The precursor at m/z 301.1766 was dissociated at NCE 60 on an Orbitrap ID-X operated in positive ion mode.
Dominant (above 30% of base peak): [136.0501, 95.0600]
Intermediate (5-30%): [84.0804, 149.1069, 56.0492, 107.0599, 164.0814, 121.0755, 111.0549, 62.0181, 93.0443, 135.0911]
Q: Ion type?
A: [M+H]+
Q: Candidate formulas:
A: C11H25FN2O6 (-1.1 ppm), C20H22F2 (+1.2 ppm), C15H20N6O (-1.8 ppm), C10H20F4N6 (+2.6 ppm), C12H26F2N2O2S (+3.4 ppm); 10 CHNOPSFCl formulas within 5 ppm
Q: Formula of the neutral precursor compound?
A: C15H20N6O
Q: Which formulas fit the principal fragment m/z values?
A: 136.0501 C6H6N3O+, 95.0600 C5H7N2+, 84.0804 C5H10N+
Q: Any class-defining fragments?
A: 84.0804 = tetrahydropyridinium (piperidine type)
Q: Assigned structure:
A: Cc1nccc(NC(=O)N2CCC(c3cnn(C)c3)CC2)n1
